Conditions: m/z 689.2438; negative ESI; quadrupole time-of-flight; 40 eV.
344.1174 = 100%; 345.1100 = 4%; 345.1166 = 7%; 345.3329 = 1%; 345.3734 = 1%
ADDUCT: [2M-H]-
FORMULA: C18H20ClN3O2
PRECURSOR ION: C36H39Cl2N6O4-
FRAGMENTS: 344.1174 C18H19ClN3O2-
